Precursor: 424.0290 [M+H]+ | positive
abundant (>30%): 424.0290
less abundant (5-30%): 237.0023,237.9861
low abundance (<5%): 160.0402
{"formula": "C20H14BrN3O3", "precursor_ion": "C20H15BrN3O3+", "smiles": "Cc1cc(NC(=O)CN2C(=O)c3ccccc3C2=O)c2cc(Br)ccc2n1", "instrument": "Orbitrap ID-X", "collision_energy": "20% (normalized)"}
